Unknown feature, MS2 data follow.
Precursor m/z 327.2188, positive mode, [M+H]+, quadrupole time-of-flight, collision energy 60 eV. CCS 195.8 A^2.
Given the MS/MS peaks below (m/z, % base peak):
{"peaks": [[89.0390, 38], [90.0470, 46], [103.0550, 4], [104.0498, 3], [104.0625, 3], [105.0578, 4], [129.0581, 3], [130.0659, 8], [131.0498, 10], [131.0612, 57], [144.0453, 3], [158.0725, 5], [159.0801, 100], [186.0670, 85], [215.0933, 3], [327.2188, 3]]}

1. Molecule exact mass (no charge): 326.2107
2. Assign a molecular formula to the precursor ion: C19H27N4O+
3. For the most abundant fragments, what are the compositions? 186.0670 C10H8N3O+; 158.0725 C9H8N3+; 131.0498 C9H7O+; 130.0659 C9H8N+; 105.0578 C7H7N+; 103.0550 C8H7+; 90.0470 C7H6+; 89.0390 C7H5+
4. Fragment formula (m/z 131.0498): C9H7O+
5. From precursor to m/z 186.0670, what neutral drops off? C9H19N
6. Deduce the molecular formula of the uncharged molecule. C19H26N4O
7. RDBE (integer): 9
8. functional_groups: amide; benzene ring; piperidine
9. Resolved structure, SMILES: CC1(C)CN(C(=O)Cc2ccc(-n3cnnc3)cc2)CC(C)(C)C1
